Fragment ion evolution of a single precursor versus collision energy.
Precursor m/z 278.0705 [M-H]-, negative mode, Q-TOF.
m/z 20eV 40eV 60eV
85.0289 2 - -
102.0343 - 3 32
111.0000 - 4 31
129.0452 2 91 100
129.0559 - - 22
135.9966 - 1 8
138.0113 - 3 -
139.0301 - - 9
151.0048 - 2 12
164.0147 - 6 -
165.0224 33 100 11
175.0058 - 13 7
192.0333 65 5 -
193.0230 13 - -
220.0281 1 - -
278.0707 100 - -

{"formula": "C13H14ClN3O2", "smiles": "CC(C)(O)C(=O)Nc1cnn(-c2ccc(Cl)cc2)c1"}
